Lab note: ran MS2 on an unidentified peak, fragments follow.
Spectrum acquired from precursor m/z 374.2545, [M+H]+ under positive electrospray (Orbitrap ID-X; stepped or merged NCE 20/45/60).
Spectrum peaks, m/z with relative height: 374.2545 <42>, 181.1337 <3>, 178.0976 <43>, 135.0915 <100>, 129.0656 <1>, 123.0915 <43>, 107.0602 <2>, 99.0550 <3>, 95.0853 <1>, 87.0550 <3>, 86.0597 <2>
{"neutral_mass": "373.2478", "fragments": "178.0976 C9H12N3O+; 135.0915 C8H11N2+; 123.0915 C7H11N2+; 99.0550 C4H7N2O+", "formula": "C20H31N5O2", "rdbe": "8", "smiles": "CC(=O)N1CCN(C(=O)NCc2cnc3n2CCCC3)CC12CCCCC2", "name": "1-acetyl-N-({5H,6H,7H,8H-imidazo[1,2-a]pyridin-3-yl}methyl)-1,4-diazaspiro[5.5]undecane-4-carboxamide"}
